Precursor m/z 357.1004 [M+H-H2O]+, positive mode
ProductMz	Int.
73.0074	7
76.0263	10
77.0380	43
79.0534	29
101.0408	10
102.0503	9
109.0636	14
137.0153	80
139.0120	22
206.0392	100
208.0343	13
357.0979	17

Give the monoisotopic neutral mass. 374.1033. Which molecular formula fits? C19H19ClN2O4. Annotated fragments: 206.0392 C11H9ClNO+; 77.0380 C6H5+; 73.0074 C6H+. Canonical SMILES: Cc1nc(CNC(=O)C2CC3(C2)CC3C(=O)O)oc1-c1ccc(Cl)cc1. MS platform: Bruker timsTOF Pro 2. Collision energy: stepped 20/40/60 eV. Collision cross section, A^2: 182.4.
